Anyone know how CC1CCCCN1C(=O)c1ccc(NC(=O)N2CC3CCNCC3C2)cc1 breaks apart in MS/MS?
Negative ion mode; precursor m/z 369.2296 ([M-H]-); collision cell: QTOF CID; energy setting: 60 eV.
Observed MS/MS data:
92.030 (I=7); 92.049 (I=6) C6H6N-; 118.030 (I=100) C7H4NO-; 122.060 (I=6) C7H8NO-; 217.134 (I=51) C13H17N2O-
227.081 (I=6) C13H11N2O2-; 243.115 (I=28) C14H15N2O2-; 243.119 (I=9); 243.138 (I=9); 245.129 (I=16) C14H17N2O2-
369.226 (I=8) C21H29N4O2-
